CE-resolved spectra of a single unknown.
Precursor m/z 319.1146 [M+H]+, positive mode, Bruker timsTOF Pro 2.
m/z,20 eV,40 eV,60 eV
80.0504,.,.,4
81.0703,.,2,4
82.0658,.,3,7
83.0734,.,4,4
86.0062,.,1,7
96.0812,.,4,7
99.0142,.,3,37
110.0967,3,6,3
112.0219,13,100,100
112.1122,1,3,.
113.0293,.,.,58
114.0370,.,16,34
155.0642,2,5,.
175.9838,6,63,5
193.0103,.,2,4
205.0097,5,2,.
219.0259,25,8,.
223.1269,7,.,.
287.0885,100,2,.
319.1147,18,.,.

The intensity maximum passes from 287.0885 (C12H19N2O2S2+) at low energy to 112.0219 (C5H6NS+) at high energy.
formula	C13H22N2O3S2
smiles	CCc1ncc(S(=O)(=O)N2CCCC(C)(OC)CC2)s1
name	1-[(2-ethyl-1,3-thiazol-5-yl)sulfonyl]-4-methoxy-4-methylazepane
